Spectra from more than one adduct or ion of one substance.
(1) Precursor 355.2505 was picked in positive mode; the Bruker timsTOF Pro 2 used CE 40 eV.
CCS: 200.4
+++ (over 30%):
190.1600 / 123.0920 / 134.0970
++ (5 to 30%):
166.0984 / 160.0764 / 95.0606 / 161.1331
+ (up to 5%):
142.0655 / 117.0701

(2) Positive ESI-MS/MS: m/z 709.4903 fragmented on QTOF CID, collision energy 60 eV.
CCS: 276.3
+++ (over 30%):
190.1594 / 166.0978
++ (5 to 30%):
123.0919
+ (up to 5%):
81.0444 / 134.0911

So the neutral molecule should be 354.2432 from 355.2505 as [M+H]+, 354.2415 from 709.4903 as [2M+H]+.
Q: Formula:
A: C21H30N4O
Q: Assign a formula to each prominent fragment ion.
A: from the [2M+H]+ precursor, 190.1594 C13H20N+, 166.0978 C8H12N3O+, 123.0919 C7H11N2+
Q: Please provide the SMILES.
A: Cc1cc(CC(C)NC(=O)N2CCc3ccc(C(C)(C)C)cc3C2)n[nH]1
Q: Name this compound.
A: 7-tert-butyl-N-[1-(5-methyl-1H-pyrazol-3-yl)propan-2-yl]-1,2,3,4-tetrahydroisoquinoline-2-carboxamide
